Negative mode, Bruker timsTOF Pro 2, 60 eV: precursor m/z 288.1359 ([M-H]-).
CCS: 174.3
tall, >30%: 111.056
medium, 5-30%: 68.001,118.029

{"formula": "C15H19N3O3", "groups": "amide, benzene ring", "smiles": "O(c1ccc(-c2nonc2NC(=O)C(C)C)cc1)C(C)C"}
